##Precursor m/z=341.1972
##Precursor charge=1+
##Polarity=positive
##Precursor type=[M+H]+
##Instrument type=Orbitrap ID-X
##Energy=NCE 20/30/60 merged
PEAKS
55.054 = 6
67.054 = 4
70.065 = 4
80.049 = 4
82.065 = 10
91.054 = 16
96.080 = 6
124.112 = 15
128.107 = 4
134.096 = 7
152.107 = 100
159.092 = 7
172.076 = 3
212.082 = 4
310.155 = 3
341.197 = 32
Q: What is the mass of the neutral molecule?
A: 340.1899
Q: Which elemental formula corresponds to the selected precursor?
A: C19H25N4O2+
Q: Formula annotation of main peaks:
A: 159.092 C10H11N2+, 152.107 C9H14NO+, 134.096 C9H12N+, 124.112 C8H14N+, 96.080 C6H10N+, 91.054 C7H7+, 82.065 C5H8N+, 55.054 C4H7+
Q: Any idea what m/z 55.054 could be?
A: C4H7+
Q: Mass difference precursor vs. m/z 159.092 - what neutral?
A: C9H14N2O2
Q: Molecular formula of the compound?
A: C19H24N4O2
Q: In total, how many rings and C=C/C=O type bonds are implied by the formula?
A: 10
Q: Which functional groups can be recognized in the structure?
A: amide, tertiary amine, benzene ring, indole, piperidine
Q: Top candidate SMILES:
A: CNC(=O)c1cc2cc(NC(=O)C3CCN(C4CC4)CC3)ccc2[nH]1
